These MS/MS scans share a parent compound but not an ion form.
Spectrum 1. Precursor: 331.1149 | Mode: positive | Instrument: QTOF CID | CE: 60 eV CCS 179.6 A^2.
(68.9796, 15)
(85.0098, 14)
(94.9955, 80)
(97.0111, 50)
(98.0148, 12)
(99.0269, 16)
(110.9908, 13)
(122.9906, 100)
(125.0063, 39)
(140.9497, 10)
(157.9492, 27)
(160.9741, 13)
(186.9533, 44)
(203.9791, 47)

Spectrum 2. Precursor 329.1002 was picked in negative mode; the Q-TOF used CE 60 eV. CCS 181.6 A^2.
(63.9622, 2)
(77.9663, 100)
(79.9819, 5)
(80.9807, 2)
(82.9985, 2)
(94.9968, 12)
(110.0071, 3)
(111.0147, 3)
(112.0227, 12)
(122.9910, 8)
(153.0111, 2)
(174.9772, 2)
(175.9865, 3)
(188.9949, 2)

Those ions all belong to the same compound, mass 330.1076 from 331.1149 as [M+H]+; 330.1075 from 329.1002 as [M-H]-.
formula	C14H22N2O3S2
fragments	from the [M+H]+ precursor, 203.9791 C6H6NO3S2+; 186.9533 C6H3O3S2+; 122.9906 C6H3OS+; 97.0111 C5H5S+; 94.9955 C5H3S+
smiles	Cc1cc(S(N)(=O)=O)sc1C(=O)N(C)CC1CCCCC1
